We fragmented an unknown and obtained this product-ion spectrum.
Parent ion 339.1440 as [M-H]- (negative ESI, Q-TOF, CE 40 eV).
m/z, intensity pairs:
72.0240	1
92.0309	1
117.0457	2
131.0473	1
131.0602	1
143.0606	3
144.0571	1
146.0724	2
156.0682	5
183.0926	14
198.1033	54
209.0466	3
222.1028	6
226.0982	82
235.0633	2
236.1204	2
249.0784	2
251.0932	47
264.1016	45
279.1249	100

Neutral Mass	340.1511
Precursor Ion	C16H18F3N4O-
Fragments	279.1249 C16H15N4O-; 226.0982 C13H12N3O-; 198.1033 C12H12N3-; 183.0926 C12H11N2-; 156.0682 C10H8N2-
Formula	C16H19F3N4O
Rdbe	8
Groups	urea; benzene ring; piperidine; imidazole; trifluoromethyl
Name	2-(1H-1,3-benzodiazol-2-yl)-N-methyl-N-(2,2,2-trifluoroethyl)piperidine-1-carboxamide
Smiles	CN(CC(F)(F)F)C(=O)N1CCCCC1c1nc2ccccc2[nH]1
